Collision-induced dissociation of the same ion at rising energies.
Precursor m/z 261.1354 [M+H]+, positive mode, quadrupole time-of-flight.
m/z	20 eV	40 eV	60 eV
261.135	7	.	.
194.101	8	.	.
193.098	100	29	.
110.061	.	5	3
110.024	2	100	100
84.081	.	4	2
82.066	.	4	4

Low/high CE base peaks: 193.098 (C10H13N2O2+) / 110.024 (C5H4NO2+).
{"fragments": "193.098 C10H13N2O2+, 110.024 C5H4NO2+", "formula": "C13H16N4O2", "smiles": "Cc1cc(C(=O)N2CCCC2Cn2cccn2)no1"}
